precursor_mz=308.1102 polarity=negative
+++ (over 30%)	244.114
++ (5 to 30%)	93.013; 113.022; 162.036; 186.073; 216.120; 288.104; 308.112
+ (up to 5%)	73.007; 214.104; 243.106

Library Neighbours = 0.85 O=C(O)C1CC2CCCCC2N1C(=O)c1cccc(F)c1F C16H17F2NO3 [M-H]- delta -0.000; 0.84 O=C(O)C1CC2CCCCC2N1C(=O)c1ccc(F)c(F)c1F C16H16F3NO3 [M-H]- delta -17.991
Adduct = [M-H]-
Candidate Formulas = C13H22Cl2FN3 (0.0 ppm), C16H17F2NO3 (-0.6 ppm), C19H16FNO2 (+3.1 ppm), C22H15NO (+6.8 ppm), C9H20FN7S2 (-10.0 ppm); 35 CHNOPSFCl formulas within 10 ppm
Formula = C16H17F2NO3
Fragments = 244.114 C15H15FNO-; 162.036 C9H5FNO-; 113.022 C6H3F2-
Smiles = C(=O)(O)C1CC2CCCCC2N1C(=O)c1cc(F)ccc1F
Instrument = Bruker timsTOF Pro 2
Collision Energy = 20/40/60 eV combined
Ccs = 169.2
